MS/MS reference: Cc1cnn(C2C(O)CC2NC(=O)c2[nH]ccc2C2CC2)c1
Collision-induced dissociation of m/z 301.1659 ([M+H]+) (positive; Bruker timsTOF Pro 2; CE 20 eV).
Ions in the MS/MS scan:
168.114 100 C8H14N3O+; 194.093 15 C9H12N3O2+; 134.061 6 C8H8NO+; 301.167 5 C16H21N4O2+; 106.066 5 C7H8N+; 83.061 3 C4H7N2+
